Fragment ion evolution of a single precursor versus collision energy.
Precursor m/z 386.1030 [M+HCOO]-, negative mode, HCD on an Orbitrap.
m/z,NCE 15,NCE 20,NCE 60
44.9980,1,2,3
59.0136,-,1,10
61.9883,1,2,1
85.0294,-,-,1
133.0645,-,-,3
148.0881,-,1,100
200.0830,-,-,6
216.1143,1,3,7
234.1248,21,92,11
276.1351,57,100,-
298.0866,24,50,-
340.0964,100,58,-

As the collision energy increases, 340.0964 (C14H18N3O5S-) gives way to 148.0881 (C8H10N3-) as the dominant ion.
Formula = C14H19N3O5S
Smiles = CC(=O)OC(C)(C)C(=O)Nc1ccc2c(c1)N(C)S(=O)(=O)N2C
